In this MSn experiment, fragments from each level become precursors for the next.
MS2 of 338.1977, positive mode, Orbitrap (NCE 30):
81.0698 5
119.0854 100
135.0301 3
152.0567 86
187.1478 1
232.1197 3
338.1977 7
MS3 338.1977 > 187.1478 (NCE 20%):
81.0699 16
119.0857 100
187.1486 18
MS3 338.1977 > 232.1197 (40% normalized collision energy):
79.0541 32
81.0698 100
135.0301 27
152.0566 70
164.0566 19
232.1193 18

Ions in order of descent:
C19H24N5O+ -(C5H5N5O)-> C14H19+
C19H24N5O+ -(C8H10)-> C11H14N5O+
ADDUCT: [M+H]+
FORMULA: C19H23N5O
SMILES: Cc1ccc(C2(CNc3nc4[nH]ncc4c(=O)[nH]3)CCCC2)c(C)c1
